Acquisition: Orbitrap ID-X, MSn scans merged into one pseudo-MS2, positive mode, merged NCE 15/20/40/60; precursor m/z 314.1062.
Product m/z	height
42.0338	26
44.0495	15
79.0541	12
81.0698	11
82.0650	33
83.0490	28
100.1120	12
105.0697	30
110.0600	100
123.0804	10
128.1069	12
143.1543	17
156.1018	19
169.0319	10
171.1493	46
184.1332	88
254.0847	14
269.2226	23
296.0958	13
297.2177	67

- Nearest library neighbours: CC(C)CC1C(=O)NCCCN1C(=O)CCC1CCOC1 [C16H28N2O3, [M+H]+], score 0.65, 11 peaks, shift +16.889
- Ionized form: [M+H]+
- Which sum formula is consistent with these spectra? C14H19NO5S
- Assign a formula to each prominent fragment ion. 296.0958 C14H18NO4S+; 254.0847 C12H16NO3S+; 110.0600 C6H8NO+; 105.0697 C8H9+; 83.0490 C5H7O+; 82.0650 C5H8N+; 44.0495 C2H6N+; 42.0338 C2H4N+
- Enter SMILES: O1CCN(S(=O)(=O)c2ccc(C)c(C)c2)CC1CC(=O)O
